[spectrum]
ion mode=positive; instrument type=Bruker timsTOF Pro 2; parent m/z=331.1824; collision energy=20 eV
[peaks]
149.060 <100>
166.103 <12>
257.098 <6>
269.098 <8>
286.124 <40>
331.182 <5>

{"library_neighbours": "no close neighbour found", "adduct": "[M+H]+", "neutral_mass": "330.1744", "formula": "C19H23FN2O2", "smiles": "CN(C)C(CNCc1ccc2c(c1)OCCO2)c1cccc(F)c1"}
